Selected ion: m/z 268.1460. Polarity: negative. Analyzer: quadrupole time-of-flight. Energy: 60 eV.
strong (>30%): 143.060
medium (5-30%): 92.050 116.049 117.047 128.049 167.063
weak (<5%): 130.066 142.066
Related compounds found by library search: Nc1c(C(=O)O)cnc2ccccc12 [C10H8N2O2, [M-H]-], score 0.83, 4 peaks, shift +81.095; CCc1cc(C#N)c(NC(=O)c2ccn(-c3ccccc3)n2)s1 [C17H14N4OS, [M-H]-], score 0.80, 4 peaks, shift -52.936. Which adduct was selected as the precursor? [M-H]-. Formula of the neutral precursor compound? C16H19N3O. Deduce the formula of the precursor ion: C16H18N3O-. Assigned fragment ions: 167.063 C11H7N2-, 143.060 C9H7N2-, 142.066 C10H8N-, 130.066 C9H8N-, 128.049 C9H6N-, 92.050 C6H6N-. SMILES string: CCC(=O)N1CCC(Nc2ccnc3ccccc23)C1.
